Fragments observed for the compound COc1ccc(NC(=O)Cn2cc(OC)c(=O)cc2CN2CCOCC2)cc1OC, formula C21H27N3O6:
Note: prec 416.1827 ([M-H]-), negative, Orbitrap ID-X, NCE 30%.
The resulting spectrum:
Large:
263.1038
Medium:
416.1845,401.1595,248.0801,237.1242,223.1087,179.0825,164.0347
